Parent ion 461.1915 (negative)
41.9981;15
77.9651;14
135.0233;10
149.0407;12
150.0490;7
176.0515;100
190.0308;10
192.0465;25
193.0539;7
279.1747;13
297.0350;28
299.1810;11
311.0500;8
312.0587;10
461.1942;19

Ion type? [M-H]-
Which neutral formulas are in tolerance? C24H31FN2O4S (-0.2 ppm), C20H36ClN4O2PS (+0.6 ppm), C25H32F2N2S2 (+2.8 ppm); 108 CHNOPSFCl formulas within 5 ppm
State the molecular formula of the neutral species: C24H31FN2O4S
Diagnostic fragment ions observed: 41.9981 = cyanate
Give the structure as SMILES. O=C(NS(=O)(=O)N1CCC1)c1cc(C2CC2)c(OCC23CC4CC(CC(C4)C2)C3)cc1F
Instrument: Orbitrap ID-X
CE: NCE 60%
